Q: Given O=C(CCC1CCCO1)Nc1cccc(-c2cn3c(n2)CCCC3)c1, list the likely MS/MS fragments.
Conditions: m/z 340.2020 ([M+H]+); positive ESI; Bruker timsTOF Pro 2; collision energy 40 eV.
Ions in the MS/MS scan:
mz 85.029; RelativeIntensity 11; ion C4H5O2+
mz 127.076; RelativeIntensity 9; ion C7H11O2+
mz 213.127; RelativeIntensity 7
mz 214.135; RelativeIntensity 100; ion C13H16N3+
mz 240.113; RelativeIntensity 6; ion C14H14N3O+
mz 254.130; RelativeIntensity 6; ion C15H16N3O+
mz 322.192; RelativeIntensity 8; ion C20H24N3O+
mz 340.203; RelativeIntensity 21; ion C20H26N3O2+
